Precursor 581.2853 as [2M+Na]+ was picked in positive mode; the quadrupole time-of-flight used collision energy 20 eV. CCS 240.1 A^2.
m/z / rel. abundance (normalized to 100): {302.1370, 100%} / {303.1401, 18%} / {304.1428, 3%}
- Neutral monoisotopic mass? 279.1471
- What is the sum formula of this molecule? C15H21NO4
